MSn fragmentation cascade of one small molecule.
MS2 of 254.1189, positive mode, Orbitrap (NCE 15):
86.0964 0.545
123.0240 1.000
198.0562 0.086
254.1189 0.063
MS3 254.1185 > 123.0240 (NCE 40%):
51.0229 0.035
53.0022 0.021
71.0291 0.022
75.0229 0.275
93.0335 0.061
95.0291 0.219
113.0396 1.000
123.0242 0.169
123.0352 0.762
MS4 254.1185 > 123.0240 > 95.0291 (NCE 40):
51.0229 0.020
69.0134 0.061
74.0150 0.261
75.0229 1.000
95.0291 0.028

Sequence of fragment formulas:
C13H17FNO3+ -(C6H13NO2)-> C7H4FO+ -(CO)-> C6H4F+
{"adduct": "[M+H]+", "formula": "C13H16FNO3", "smiles": "CCC(C)N(CC(=O)O)C(=O)c1ccc(F)cc1"}
